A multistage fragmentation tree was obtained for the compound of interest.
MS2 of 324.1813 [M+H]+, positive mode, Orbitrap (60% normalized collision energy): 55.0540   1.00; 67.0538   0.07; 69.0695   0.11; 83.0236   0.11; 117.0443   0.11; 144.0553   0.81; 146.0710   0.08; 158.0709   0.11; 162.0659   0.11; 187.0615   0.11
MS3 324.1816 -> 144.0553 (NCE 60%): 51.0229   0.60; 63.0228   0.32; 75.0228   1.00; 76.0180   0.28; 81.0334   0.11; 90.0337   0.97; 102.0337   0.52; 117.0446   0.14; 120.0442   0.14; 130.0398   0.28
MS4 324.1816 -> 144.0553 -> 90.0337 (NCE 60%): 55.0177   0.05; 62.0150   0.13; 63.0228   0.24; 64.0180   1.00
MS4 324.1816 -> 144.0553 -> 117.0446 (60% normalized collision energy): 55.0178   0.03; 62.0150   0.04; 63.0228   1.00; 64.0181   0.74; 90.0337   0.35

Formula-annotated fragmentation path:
C18H22N5O+ -(C10H16N2O)-> C8H6N3+ -(C2H2N2)-> C6H4N+
C18H22N5O+ -(C10H16N2O)-> C8H6N3+ -(CHN)-> C7H5N2+
{"formula": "C18H21N5O", "name": "N-(CYCLOHEXYLMETHYL)-4-(5-METHYL-1,3,4-OXADIAZOL-2-YL)PHTHALAZIN-1-AMINE", "smiles": "Cc1nnc(-c2nnc(NCC3CCCCC3)c3ccccc23)o1"}
